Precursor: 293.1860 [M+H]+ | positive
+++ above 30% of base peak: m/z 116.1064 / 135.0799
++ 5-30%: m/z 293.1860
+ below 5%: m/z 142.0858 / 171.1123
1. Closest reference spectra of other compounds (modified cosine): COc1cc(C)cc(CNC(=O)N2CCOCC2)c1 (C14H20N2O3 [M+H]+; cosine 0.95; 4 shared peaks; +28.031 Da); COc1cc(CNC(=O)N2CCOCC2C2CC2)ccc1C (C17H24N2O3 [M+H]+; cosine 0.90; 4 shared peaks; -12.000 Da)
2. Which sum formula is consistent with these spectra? C16H24N2O3
3. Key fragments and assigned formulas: 135.0799 C9H11O+, 116.1064 C6H14NO+
4. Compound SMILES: CCOc1ccccc1CNC(=O)N1CCCOC(C)C1
5. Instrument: Orbitrap ID-X
6. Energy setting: 15% (normalized)
